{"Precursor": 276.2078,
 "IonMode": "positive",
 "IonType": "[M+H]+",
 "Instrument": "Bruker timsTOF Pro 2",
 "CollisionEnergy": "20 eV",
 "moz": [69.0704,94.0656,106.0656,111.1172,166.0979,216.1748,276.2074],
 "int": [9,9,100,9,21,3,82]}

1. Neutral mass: 275.1998
2. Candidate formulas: C13H26FN3O2 (-1.4 ppm), C16H25N3O (+2.8 ppm), C14H30NO2P (-3.2 ppm), C9H22FN9 (+8.4 ppm); 6 CHNOPSFCl formulas within 10 ppm
3. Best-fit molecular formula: C16H25N3O
4. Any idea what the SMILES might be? CC1CCCCC1CNc1ccc(CNC(N)=O)cc1
